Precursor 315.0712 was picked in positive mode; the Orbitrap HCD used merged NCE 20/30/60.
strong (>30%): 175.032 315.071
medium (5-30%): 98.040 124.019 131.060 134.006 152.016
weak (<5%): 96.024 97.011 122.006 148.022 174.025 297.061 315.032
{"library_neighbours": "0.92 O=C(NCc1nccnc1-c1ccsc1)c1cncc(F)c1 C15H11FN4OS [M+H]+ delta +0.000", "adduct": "[M+H]+", "formula": "C15H11FN4OS", "rdbe": "12", "smiles": "O=C(NCc1nccnc1-c1cccs1)c1ccncc1F"}
